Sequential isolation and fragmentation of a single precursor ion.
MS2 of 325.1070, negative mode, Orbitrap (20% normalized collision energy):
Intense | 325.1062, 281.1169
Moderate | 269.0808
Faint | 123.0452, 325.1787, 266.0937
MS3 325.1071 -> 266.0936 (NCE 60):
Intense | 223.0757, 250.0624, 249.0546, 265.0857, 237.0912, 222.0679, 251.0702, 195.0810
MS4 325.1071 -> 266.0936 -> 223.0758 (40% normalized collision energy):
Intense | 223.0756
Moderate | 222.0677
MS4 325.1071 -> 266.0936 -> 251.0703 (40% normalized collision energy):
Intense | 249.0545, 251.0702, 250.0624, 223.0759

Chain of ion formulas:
C19H17O5- -(C2H3O2)-> C17H14O3- -(C2H3O)-> C15H11O2-
C19H17O5- -(C2H3O2)-> C17H14O3- -(CH3)-> C16H11O3-
Adduct:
[M-H]-
Top-ranked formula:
C19H18O5
Which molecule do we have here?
Unguinol
Resolved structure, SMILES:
c12c(C)cc(O)cc1Oc1c(C(C)=CC)cc(O)c(C)c1OC2=O
